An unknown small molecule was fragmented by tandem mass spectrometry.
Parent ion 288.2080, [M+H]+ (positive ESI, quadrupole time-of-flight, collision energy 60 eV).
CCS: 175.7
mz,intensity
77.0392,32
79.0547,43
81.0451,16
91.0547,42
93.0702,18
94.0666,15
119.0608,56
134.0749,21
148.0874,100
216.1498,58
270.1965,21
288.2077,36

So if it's [M+H]+, the molecule itself is 288.2080 - 1.0073 = 287.2007 Da.
My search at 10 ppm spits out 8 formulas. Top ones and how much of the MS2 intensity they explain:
C14H26FN3O2 -0.6 ppm, 32%
C15H30NO2P -2.4 ppm, 37%
C17H25N3O +3.3 ppm, 95%
C14H29N3OS -8.4 ppm, 27%
C10H22FN9 +8.7 ppm, 53%
Result: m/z 270.1965 explained (C17H24N3+, C17H25N3O); not explained (C10H22FN9).
Chosen: C17H25N3O. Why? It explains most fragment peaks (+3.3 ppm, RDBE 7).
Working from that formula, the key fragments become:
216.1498 C13H18N3+, loss of C4H8O
148.0874 C8H10N3+, loss of C9H16O
119.0608 C7H7N2+, loss of C10H19NO
91.0547 C7H7+, loss of C10H19N3O
79.0547 C6H7+, loss of C11H19N3O
Assign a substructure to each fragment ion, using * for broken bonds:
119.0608 *c1ccnc(C2CC2)n1
Formula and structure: C17H25N3O; OC1CCC2(CC1)CCN(c1ccnc(C3CC3)n1)CC2
